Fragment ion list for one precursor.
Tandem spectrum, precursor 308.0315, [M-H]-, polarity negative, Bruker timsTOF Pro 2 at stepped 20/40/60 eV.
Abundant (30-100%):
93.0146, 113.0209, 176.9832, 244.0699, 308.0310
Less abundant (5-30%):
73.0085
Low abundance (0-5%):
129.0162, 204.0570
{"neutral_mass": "309.0384", "fragments": "176.9832 C6H3F2O2S-, 113.0209 C6H3F2-, 93.0146 C6H2F-", "formula": "C13H9F2N3O2S", "smiles": "O=S(=O)(Nc1cccc2[nH]cnc12)c1cc(F)cc(F)c1"}
